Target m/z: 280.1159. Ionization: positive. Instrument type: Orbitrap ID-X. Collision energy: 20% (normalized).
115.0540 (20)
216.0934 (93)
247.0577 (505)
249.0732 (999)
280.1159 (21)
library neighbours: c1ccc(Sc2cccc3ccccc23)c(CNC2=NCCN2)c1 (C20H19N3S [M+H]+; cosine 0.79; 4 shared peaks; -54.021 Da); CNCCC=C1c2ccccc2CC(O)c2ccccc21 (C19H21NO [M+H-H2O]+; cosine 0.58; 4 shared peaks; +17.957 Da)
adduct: [M+H]+
candidate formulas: C18H17NS (+1.6 ppm), C10H18F5NS (+2.2 ppm), C9H17F4NO4 (-2.7 ppm), C8H15F2N7S (+3.1 ppm), C9H18ClN5O3 (-4.3 ppm); 11 CHNOPSFCl formulas within 5 ppm
formula: C18H17NS
precursor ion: C18H18NS+
smiles: CNCc1ccccc1Sc1cccc2ccccc12
name: IFN alpha-IFNAR-IN-1
